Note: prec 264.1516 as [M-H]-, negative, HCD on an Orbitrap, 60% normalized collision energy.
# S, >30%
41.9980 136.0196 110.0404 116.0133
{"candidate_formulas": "C14H20FN3O (-0.6 ppm), C16H24ClN (-3.2 ppm), C17H19N3 (+3.7 ppm), C11H21F2N3O2 (-4.9 ppm)", "formula": "C14H20FN3O", "precursor_ion": "C14H19FN3O-", "smiles": "NCCC1CCN(C(=O)Nc2cccc(F)c2)CC1"}
